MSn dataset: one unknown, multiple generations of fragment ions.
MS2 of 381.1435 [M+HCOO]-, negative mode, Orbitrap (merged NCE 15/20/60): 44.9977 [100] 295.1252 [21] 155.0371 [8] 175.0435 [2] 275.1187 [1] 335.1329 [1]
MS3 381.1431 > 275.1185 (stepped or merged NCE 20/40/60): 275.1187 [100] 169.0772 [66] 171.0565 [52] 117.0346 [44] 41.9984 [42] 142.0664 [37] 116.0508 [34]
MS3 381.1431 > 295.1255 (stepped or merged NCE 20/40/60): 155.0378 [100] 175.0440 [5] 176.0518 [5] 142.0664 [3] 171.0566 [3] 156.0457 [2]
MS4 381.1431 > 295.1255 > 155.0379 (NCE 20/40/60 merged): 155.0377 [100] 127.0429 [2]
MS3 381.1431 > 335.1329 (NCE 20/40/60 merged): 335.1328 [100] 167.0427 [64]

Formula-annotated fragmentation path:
C19H20F3N2O3- -(CH5F3O2)-> C18H15N2O-
C19H20F3N2O3- -(CH4F2O2)-> C18H16FN2O-
C19H20F3N2O3- -(CHFN)-> C18H19F2NO3-
Formula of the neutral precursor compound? C18H19F3N2O
Identify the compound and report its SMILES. NC(CNC(=O)CC(c1ccccc1)C(F)(F)F)c1ccccc1
